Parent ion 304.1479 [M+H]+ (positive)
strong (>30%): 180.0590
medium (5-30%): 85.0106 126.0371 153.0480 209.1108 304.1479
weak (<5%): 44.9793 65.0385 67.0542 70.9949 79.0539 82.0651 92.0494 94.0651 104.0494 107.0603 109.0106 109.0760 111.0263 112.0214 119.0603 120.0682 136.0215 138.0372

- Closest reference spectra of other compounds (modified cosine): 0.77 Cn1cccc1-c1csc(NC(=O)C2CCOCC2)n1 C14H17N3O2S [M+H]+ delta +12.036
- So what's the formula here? C16H21N3OS
- Identify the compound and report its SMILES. c1c(C)nc2nc(NC(=O)CCC3CCCC3)sc2c1C
- Which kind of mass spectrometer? Orbitrap ID-X, MSn scans merged into one pseudo-MS2
- Energy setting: stepped or merged NCE 20/30/40/60
